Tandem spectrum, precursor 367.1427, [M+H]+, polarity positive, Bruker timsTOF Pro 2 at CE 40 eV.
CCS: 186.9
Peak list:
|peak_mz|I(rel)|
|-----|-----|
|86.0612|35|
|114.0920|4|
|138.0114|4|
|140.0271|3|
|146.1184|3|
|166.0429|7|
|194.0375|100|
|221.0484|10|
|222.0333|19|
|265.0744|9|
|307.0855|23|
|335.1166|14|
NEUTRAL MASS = 366.1346
FORMULA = C18H23ClN2O4
FRAGMENTS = 335.1166 C17H20ClN2O3+; 307.0855 C15H16ClN2O3+; 221.0484 C11H10ClN2O+; 194.0375 C10H9ClNO+; 86.0612 C4H8NO+
RDBE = 8
SMILES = COCCC1COCCN1C(=O)C1CCN(c2ccc(Cl)cc2)C1=O
NAME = 1-(4-chlorophenyl)-3-[3-(2-methoxyethyl)morpholine-4-carbonyl]pyrrolidin-2-one
